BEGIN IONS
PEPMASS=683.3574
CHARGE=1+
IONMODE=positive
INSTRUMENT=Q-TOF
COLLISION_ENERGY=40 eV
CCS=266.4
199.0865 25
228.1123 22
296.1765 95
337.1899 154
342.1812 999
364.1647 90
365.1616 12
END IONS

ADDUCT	[2M+H]+
FORMULA	C19H23N3O3
FRAGMENTS	342.1812 C19H24N3O3+, 296.1765 C18H22N3O+
SMILES	Cc1ccc(-c2cc(C(=O)N3CCC(C)(C(=O)O)CC3)n[nH]2)c(C)c1
